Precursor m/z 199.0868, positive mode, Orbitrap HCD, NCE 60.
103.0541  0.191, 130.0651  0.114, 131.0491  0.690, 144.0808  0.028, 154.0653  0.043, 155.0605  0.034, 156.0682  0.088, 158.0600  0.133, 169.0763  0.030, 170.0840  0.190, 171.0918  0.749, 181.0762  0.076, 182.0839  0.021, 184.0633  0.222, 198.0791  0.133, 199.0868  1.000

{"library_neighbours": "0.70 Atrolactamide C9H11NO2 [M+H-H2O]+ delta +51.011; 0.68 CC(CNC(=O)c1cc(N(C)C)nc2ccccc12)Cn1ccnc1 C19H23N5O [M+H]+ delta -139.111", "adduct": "[M+H]+", "neutral_mass": "198.0793", "formula": "C12H10N2O", "fragments": "198.0791 C12H10N2O+, 184.0633 C11H8N2O+, 171.0918 C11H11N2+, 170.0840 C11H10N2+, 156.0682 C10H8N2+", "class": "Harmala alkaloids", "np_class": "Alkaloids / Tryptophan alkaloids / Carboline alkaloids", "smiles": "Cc1[nH]ccc2c1[nH]c1cc(=O)ccc12", "name": "Harmol", "reported_from": "Peganum harmala, Passiflora incarnata, Passiflora sexflora and 6 more"}
